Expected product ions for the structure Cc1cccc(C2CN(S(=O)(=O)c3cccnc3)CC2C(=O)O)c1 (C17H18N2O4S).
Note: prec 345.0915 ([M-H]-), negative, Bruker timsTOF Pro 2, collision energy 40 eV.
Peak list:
m_z = np.array([78.035, 93.046, 129.070, 131.086, 141.996, 157.007, 301.103])
I = np.array([2, 3, 5, 100, 20, 18, 6])
